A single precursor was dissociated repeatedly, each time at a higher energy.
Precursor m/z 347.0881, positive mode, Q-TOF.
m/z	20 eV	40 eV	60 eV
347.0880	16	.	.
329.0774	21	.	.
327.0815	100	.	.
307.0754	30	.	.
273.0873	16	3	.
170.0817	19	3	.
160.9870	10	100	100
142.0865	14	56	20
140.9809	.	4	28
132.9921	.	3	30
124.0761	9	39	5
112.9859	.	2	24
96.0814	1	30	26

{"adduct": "[M+H]+", "fragments": "329.0774 C14H15F2N2O3S+, 327.0815 C14H16FN2O4S+, 307.0754 C14H15N2O4S+, 142.0865 C7H12NO2+, 140.9809 C6H2FOS+, 124.0761 C7H10NO+, 112.9859 C5H2FS+, 96.0814 C6H10N+", "formula": "C14H16F2N2O4S", "smiles": "O=C(O)CN1CCCCC(NC(=O)c2cscc2C(F)F)C1=O"}
